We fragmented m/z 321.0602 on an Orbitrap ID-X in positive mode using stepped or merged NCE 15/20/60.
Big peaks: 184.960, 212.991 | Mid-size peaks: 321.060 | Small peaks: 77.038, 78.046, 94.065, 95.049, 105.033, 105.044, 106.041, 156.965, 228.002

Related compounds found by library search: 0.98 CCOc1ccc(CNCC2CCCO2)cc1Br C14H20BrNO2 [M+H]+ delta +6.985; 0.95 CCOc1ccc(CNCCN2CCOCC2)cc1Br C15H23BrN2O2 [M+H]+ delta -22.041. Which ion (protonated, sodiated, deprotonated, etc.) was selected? [M+H]+. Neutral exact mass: 320.0524. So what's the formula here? C15H17BrN2O. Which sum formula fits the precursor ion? C15H18BrN2O+. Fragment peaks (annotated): 212.991 C9H10BrO+, 184.960 C7H6BrO+, 94.065 C6H8N+. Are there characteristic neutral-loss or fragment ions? 77.038 = phenyl. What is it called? 1-(3-bromo-4-ethoxyphenyl)-N-(pyridin-3-ylmethyl)methanamine. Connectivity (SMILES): C(C)Oc1ccc(CNCc2cccnc2)cc1Br.
